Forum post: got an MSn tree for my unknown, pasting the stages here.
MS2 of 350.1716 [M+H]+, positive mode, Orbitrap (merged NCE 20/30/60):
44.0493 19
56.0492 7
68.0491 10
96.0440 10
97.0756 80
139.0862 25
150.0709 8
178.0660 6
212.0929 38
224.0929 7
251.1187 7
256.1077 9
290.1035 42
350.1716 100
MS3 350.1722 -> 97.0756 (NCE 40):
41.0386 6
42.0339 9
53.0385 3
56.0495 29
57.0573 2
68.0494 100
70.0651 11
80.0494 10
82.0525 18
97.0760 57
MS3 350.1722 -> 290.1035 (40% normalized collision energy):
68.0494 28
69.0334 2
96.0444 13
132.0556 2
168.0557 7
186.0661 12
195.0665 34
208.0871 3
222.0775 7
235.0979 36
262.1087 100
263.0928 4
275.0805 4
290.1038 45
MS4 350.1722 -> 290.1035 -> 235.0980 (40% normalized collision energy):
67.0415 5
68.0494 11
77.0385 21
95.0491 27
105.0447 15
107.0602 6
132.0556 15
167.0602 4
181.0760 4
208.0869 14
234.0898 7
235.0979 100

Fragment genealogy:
C18H20N7O+ -(C13H11N5O)-> C5H9N2+
C18H20N7O+ -(C2H8N2)-> C16H12N5O+ -(C2HNO)-> C14H11N4+
Formula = C18H19N7O
Smiles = O=C1CC2(CN(c3ncnc4c3cnn4-c3ccccc3)C2)NCCN1
